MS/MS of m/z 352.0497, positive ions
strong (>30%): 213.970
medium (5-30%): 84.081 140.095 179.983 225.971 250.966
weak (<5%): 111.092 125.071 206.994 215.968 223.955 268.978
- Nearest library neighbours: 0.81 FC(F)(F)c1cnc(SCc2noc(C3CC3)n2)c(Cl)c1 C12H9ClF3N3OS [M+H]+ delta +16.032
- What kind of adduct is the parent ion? [M+H]+
- Monoisotopic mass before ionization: 351.0420
- Which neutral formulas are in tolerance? C13H13ClF3N3OS (+1.2 ppm), C16H6F5N3O (-1.9 ppm), C9H15ClN7O2PS (-2.8 ppm), C11H7ClFN9O2 (+8.3 ppm); 116 CHNOPSFCl formulas within 10 ppm
- State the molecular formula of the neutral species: C13H13ClF3N3OS
- Loss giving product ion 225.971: C6H10N2O
- Elucidated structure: CC(C)(C)c1nc(CSc2ncc(C(F)(F)F)cc2Cl)no1
- Instrument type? Bruker timsTOF Pro 2
- CE: 40 eV
- Collision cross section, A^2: 173.2
